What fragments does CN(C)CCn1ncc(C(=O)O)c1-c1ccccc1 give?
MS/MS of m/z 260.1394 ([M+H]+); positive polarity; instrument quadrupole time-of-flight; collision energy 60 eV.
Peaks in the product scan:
Ion m/z	INTENSITY (%)
70.0662	19
72.0818	100
77.0387	21
89.0392	4
91.0541	7
115.0550	30
128.0505	9
168.0688	7
